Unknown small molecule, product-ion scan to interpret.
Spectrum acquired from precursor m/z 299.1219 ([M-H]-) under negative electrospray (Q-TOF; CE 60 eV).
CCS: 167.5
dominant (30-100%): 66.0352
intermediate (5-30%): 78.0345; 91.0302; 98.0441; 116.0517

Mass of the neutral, [M-H]- basis: 299.1219 + 1.0073 = 300.1292 Da
Taking C14H18F2N2O3 from the 37 candidates at 10 ppm (+2.1 ppm error, RDBE 6).
What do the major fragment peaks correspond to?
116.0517 C5H7FNO-, loss of C9H10FNO2
66.0352 C4H4N-, loss of C10H13F2NO3
Answer: C14H18F2N2O3, COc1cccc(CNC(=O)N2CC(F)(F)CC2CO)c1
